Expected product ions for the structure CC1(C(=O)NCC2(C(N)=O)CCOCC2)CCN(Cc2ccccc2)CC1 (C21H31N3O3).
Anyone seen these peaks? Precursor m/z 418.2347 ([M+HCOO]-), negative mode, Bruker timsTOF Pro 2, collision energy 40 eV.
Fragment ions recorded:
<peaks>
80.0509 -> 3
108.0459 -> 3
110.0615 -> 24
126.0548 -> 2
128.0713 -> 43
231.1500 -> 3
327.2078 -> 4
354.2196 -> 100
372.2305 -> 76
</peaks>
